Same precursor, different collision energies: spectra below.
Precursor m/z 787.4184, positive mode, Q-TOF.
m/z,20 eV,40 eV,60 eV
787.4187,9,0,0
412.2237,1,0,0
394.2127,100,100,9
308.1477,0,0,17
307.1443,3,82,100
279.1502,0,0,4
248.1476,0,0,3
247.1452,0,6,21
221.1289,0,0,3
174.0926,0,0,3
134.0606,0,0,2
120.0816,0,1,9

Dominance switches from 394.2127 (C23H28N3O3+) to 307.1443 (C19H19N2O2+) across the collision energy range.
{"adduct": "[2M+H]+", "fragments": "394.2127 C23H28N3O3+, 307.1443 C19H19N2O2+, 247.1452 C14H19N2O2+", "formula": "C23H27N3O3", "smiles": "c1ccc(NC2CCN(c3ccc(C)cc3)C2=O)c(C)c1C(=O)N1CCOCC1"}
